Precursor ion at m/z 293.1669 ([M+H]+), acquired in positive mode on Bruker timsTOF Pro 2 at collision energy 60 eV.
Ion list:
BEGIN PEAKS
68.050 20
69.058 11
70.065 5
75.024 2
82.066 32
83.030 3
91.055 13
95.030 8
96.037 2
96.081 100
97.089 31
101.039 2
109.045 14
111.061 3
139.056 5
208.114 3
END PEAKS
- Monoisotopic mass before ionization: 292.1587
- Which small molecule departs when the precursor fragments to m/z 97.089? C10H11FNO2
- Anything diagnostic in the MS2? 109.045 = fluorobenzyl; 70.065 = pyrrolinium (proline/pyrrolidine immonium)
- Formula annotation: C16H21FN2O2
- Ring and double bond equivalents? 7
- Functional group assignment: amide; tertiary amine; benzene ring; pyrrolidine; aryl fluoride
- Top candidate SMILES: O=C(NC1CC1)C1CCCN1CCOc1ccccc1F
- Name: N-cyclopropyl-1-[2-(2-fluorophenoxy)ethyl]pyrrolidine-2-carboxamide
